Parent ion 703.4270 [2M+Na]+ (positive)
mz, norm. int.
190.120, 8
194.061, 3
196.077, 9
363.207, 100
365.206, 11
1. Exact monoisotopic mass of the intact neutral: 340.2184
2. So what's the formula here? C18H32N2O2S
3. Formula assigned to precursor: C36H64N4NaO4S2+
4. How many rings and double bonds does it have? 4
5. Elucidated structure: CC1CCN(C(=O)CSC(C)(C)C(=O)N2CCC(C)C2C)C1C
6. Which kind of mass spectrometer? Bruker timsTOF Pro 2
7. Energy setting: 60 eV
8. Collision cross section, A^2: 263.2
